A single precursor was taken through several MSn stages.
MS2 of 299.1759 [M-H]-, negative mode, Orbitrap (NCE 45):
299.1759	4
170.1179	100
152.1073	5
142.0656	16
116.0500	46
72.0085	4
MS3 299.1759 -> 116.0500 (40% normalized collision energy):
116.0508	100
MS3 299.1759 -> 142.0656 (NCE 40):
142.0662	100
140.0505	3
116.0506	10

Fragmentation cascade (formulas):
C18H23N2O2- -(C10H17NO2)-> C8H6N-
C18H23N2O2- -(C8H15NO2)-> C10H8N-
Formula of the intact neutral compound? C18H24N2O2. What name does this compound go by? N-(cyclohexylmethyl)tryptophan. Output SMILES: O=C(O)C(Cc1c[nH]c2ccccc12)NCC1CCCCC1.
